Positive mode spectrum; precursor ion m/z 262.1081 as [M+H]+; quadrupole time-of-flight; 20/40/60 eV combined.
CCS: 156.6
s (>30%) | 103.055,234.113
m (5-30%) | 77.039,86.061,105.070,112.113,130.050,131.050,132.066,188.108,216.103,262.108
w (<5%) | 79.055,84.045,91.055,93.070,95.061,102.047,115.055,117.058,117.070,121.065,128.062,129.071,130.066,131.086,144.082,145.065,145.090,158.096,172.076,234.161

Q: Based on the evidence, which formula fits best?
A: C14H15NO4
Q: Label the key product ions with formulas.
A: 234.113 C13H16NO3+, 132.066 C5H10NO3+, 103.055 C8H7+, 86.061 C4H8NO+, 77.039 C6H5+
Q: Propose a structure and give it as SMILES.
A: C1COCC(C(=O)O)N1C(=O)C1Cc2ccccc21
